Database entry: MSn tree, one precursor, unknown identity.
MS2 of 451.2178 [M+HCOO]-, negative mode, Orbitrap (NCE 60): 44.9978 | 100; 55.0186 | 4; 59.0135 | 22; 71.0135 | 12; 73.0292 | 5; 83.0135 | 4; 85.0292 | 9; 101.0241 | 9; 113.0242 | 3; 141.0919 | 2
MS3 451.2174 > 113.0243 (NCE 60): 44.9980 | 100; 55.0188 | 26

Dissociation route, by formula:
C20H35O11- -(C15H30O8)-> C5H5O3-
Q: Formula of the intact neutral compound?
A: C19H34O9
Q: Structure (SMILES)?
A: CC(O)C=CC1(O)C(C)C(O)C(OC2OC(CO)C(O)C(O)C2O)CC1(C)C
